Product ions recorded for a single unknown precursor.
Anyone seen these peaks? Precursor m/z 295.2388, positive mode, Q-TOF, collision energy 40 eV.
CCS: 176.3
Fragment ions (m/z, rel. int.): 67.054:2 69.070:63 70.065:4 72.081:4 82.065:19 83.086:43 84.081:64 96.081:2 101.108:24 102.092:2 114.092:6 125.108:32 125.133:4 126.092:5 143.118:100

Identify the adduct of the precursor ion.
[M+H]+
Molecular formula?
C17H30N2O2
Structure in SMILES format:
CC(=O)NCC1CCN(C(=O)C2CCC(C(C)C)CC2)C1
